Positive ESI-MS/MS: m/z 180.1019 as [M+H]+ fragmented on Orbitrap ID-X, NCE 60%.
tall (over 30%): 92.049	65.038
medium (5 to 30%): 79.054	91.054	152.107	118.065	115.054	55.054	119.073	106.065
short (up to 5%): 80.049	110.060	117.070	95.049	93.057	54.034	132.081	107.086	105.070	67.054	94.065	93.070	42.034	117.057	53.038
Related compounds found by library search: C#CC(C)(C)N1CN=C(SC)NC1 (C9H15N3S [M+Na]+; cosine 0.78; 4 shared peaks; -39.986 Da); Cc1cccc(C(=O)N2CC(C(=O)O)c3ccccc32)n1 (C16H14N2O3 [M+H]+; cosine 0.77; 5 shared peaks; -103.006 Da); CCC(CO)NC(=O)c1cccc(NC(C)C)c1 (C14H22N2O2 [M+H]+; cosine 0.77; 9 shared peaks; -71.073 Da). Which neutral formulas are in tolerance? C10H13NO2 (0.0 ppm), C5H14ClN5 (+4.7 ppm). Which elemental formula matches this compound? C10H13NO2. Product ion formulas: 152.107 C9H14NO+, 119.073 C8H9N+, 118.065 C8H8N+, 115.054 C9H7+, 106.065 C7H8N+, 92.049 C6H6N+, 91.054 C7H7+, 55.054 C4H7+. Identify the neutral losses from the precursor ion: CO (carbon monoxide) to 152.107. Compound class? Organoheterocyclic compounds > Pyridines and derivatives > Pyridinecarboxylic acids and derivatives. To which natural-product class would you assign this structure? Alkaloids > Nicotinic acid alkaloids. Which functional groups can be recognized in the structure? carboxylic acid, pyridine. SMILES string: CCCCc1ccc(C(=O)O)nc1. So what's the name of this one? fusaric acid. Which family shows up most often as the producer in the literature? Nectriaceae.
